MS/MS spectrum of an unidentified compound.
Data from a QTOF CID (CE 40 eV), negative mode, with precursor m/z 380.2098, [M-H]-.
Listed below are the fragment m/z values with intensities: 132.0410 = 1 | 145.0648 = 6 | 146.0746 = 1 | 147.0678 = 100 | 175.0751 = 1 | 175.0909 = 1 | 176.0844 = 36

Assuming [M-H]-, subtracting the adduct gives 380.2098 + 1.0073 = 381.2171 Da for the neutral.
Searched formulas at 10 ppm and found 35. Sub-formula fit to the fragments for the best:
C18H28FN5O3 -1.4 ppm, 100%
C21H27N5O2 +1.6 ppm, 99%
C19H32N3O3P -2.8 ppm, 100%
C21H32FNO2S +8.7 ppm, 100%
NOTE: C21H27N5O2 and C18H28FN5O3 tie on coverage -> reporting C21H27N5O2 (+1.6 ppm, RDBE 11)
Proposed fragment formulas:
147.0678 C7H7N4-, loss of C14H19NO2
145.0648 C10H9O-, loss of C11H17N5O
Solution: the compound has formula C21H27N5O2 and SMILES CCOc1ccc(C2(CNc3ccc4nnc(CC)n4n3)CCOCC2)cc1.
